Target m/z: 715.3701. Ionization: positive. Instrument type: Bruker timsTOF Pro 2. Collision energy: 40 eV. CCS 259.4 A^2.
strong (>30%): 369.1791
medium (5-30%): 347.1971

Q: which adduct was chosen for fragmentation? [2M+Na]+
So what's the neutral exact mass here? 346.1893
What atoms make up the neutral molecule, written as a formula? C19H26N2O4
Exercise: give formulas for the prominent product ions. 369.1791 C19H26N2NaO4+
